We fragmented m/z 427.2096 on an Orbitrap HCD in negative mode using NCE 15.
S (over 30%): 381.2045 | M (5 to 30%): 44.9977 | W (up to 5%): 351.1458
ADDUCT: [M+HCOO]-
CANDIDATE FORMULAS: C20H26N6O2 (-0.9 ppm), C25H28F2O (+1.5 ppm), C28H27F (+4.5 ppm), C21H35O2PS (+4.9 ppm); 32 CHNOPSFCl formulas within 5 ppm
FORMULA: C20H26N6O2
FRAGMENTS: 381.2045 C20H25N6O2-
RDBE: 11
SMILES: O=C(Nc1cnn(Cc2ccncc2)c1)C1CCCN(C(=O)N2CCCC2)C1
